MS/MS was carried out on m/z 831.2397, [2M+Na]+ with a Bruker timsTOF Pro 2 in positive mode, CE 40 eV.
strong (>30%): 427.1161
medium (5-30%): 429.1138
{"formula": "C19H21ClN4O4"}
